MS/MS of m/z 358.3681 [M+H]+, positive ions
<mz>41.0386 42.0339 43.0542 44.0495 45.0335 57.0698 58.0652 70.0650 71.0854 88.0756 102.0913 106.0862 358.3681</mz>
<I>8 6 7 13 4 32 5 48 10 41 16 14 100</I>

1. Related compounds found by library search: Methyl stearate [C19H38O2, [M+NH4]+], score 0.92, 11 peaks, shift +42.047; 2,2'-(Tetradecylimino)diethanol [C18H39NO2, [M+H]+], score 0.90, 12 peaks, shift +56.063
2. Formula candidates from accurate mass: C22H47NO2 (+0.4 ppm)
3. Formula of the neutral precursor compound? C22H47NO2
4. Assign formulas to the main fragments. 106.0862 C4H12NO2+; 102.0913 C5H12NO+; 88.0756 C4H10NO+; 70.0650 C4H8N+; 57.0698 C4H9+
5. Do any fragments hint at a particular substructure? 57.0698 = butyl cation
6. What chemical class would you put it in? Amines
7. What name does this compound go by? Stearyldiethanolamine
8. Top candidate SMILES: C(CCCCCCCCCCCCC)CCCCN(CCO)CCO
9. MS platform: Orbitrap ID-X, MSn scans merged into one pseudo-MS2
10. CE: NCE 20/40/60 merged
